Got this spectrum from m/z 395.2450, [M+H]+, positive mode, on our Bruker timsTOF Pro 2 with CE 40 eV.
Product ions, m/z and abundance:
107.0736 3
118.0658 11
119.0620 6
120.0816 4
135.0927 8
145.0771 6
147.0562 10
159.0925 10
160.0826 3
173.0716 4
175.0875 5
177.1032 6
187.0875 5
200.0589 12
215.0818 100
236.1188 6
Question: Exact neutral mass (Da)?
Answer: 394.2369
Question: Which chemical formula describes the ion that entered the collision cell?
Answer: C23H31N4O2+
Question: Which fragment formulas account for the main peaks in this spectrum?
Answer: 215.0818 C12H11N2O2+; 200.0589 C11H8N2O2+; 177.1032 C10H13N2O+; 159.0925 C10H11N2+; 147.0562 C8H7N2O+; 135.0927 C8H11N2+; 119.0620 C7H7N2+; 118.0658 C8H8N+
Question: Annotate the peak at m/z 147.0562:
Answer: C8H7N2O+
Question: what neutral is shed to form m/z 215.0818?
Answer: C11H20N2
Question: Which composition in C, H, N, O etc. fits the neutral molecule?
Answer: C23H30N4O2
Question: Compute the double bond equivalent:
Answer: 11
Question: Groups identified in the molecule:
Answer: amide, lactam, tertiary amine, aniline nitrogen, benzene ring
Question: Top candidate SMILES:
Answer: CCN(CC)Cc1ccccc1NCC(=O)N1c2ccccc2NC(=O)CC1C
